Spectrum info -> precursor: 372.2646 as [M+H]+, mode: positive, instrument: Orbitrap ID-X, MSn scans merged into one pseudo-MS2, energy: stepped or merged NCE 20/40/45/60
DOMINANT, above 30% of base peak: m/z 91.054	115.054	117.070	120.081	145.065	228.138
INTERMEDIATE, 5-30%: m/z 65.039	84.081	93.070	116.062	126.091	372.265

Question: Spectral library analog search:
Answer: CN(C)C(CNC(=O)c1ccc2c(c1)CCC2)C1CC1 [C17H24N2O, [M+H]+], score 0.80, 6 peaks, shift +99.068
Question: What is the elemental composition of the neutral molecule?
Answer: C22H33N3O2
Question: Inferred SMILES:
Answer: CC(=O)NC(CC(=O)N1CCCC1CN1CCCCC1)c1ccc(C)cc1
